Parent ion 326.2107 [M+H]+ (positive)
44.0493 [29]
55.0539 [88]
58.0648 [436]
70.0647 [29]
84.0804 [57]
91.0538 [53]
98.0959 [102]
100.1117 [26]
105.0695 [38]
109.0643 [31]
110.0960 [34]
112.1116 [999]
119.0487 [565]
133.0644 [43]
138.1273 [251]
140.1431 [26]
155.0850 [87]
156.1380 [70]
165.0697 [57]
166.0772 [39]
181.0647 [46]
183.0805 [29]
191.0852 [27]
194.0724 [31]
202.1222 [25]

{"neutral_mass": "325.2042", "candidate_formulas": "C13H31N3O4S (-0.3 ppm), C11H25F2N7O2 (-1.1 ppm), C21H27NO2 (-2.3 ppm), C12H29FN5O2P (-2.7 ppm); 12 CHNOPSFCl formulas within 5 ppm", "formula": "C21H27NO2", "precursor_ion": "C21H28NO2+", "fragments": "156.1380 C9H18NO+; 155.0850 C12H11+; 138.1273 C9H16N+; 119.0487 C8H7O+; 112.1116 C7H14N+; 98.0959 C6H12N+; 58.0648 C3H8N+; 55.0539 C4H7+", "smiles": "OC(COc1ccccc1-c1ccccc1)CN1CCCCCC1", "instrument": "Orbitrap ID-X", "collision_energy": "60% (normalized)"}
